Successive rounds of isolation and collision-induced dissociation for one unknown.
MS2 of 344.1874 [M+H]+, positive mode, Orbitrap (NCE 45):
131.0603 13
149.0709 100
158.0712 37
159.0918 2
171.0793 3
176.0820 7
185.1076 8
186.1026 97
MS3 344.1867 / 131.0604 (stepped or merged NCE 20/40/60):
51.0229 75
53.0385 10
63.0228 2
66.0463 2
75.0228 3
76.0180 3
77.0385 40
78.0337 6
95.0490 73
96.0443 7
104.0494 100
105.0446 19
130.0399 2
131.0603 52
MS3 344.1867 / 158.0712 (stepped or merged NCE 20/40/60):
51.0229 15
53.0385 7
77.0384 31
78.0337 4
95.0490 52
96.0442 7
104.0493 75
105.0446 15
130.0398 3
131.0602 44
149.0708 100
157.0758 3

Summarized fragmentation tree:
C21H22N5+, minus C13H15N3 gives C8H7N2+
C21H22N5+, minus C12H14N2 gives C9H8N3+
Which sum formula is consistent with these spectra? C21H21N5. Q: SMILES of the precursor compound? Cc1cc(C)c(C#N)c(N2CC(n3c(C4CC4)nc4ccccc43)C2)n1.
